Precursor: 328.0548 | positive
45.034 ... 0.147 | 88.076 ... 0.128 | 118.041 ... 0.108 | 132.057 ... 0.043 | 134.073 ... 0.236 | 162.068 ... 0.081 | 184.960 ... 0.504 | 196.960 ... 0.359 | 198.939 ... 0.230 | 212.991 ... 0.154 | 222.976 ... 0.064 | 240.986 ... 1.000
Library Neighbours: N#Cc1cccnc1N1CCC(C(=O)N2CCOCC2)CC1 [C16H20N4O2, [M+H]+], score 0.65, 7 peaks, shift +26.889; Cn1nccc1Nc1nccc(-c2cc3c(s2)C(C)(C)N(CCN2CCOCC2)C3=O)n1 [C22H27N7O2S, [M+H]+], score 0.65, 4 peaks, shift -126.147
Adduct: [M+H]+
Formula: C14H18BrNO3
Fragments: 240.986 C10H10BrO2+; 196.960 C8H6BrO+; 184.960 C7H6BrO+
Smiles: CCCOc1ccc(Br)cc1C(=O)N1CCOCC1
Instrument: Orbitrap ID-X
Collision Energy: NCE 30
